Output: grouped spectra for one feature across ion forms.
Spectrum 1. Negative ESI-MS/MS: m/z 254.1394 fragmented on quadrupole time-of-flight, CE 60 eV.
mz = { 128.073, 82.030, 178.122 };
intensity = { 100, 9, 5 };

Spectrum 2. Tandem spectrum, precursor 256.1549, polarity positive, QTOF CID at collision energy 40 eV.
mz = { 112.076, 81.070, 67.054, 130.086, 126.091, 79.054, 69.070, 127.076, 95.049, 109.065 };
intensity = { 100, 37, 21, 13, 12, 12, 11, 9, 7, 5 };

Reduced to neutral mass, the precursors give 255.1467 from 254.1394 as [M-H]-; 255.1476 from 256.1549 as [M+H]+.
Formula	C13H21NO4
Fragments	from the [M-H]- precursor, 178.122 C11H16NO-; 128.073 C6H10NO2-; 82.030 C4H4NO-
Smiles	CC1CC(C(=O)NC2CCC(C(=O)O)C2)CCO1
